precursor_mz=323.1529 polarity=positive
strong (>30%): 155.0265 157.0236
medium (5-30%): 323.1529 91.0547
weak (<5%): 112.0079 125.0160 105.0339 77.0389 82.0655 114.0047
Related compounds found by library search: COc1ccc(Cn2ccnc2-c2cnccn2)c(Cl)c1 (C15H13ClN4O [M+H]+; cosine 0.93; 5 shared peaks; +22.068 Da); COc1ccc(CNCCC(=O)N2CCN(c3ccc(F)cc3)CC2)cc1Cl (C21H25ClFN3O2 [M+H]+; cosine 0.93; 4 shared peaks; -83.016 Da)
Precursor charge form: [M+H]+
Uncharged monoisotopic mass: 322.1448
Formula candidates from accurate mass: C10H23ClN8S (+0.4 ppm), C17H23ClN2O2 (+2.5 ppm), C10H20ClFN8O (+7.3 ppm), C20H19FN2O (-7.8 ppm); 38 CHNOPSFCl formulas within 10 ppm
Top-ranked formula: C17H23ClN2O2
Exercise: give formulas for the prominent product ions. 155.0265 C8H8ClO+; 112.0079 C6H5Cl+; 91.0547 C7H7+
Which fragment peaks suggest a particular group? 125.0160 = chlorobenzyl; 91.0547 = benzyl/tropylium
Best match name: 1-{1-[(2-chloro-4-methoxyphenyl)methyl]piperidin-4-yl}pyrrolidin-2-one
Which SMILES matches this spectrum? C1CCC(=O)N1C1CCN(Cc2ccc(OC)cc2Cl)CC1
Instrument: Bruker timsTOF Pro 2
CE: stepped 20/40/60 eV
CCS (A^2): 174.2
